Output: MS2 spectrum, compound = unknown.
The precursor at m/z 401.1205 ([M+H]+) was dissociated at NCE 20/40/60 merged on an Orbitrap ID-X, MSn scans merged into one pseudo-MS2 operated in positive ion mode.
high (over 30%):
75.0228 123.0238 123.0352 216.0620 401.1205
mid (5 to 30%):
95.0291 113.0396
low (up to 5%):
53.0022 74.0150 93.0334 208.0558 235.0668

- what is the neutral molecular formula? C23H14F2N4O
- Give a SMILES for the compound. O=c1c2cnn(-c3ccccc3)c2nc(-c2ccccc2F)n1-c1ccc(F)cc1
